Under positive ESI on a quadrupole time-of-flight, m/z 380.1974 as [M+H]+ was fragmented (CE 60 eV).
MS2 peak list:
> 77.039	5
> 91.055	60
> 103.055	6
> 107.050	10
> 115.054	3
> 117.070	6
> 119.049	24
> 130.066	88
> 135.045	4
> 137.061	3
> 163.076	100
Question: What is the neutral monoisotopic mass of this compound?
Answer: 379.1896
Question: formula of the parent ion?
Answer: C22H26N3O3+
Question: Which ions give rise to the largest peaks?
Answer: 163.076 C10H11O2+; 130.066 C9H8N+; 119.049 C8H7O+; 107.050 C7H7O+; 91.055 C7H7+
Question: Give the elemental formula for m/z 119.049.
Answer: C8H7O+
Question: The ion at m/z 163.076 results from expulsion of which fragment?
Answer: C12H15N3O
Question: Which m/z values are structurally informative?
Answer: 91.055 = benzyl/tropylium; 77.039 = phenyl
Question: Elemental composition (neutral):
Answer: C22H25N3O3
Question: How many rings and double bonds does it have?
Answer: 12
Question: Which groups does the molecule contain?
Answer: urea, benzene ring, indole
Question: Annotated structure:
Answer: c1c(CN(CC)C(=O)NC(C)c2ccc3c(c2)OCCO3)ccc2[nH]ccc12
Question: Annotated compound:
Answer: 1-[1-(2,3-dihydro-1,4-benzodioxin-6-yl)ethyl]-3-ethyl-3-[(1H-indol-5-yl)methyl]urea
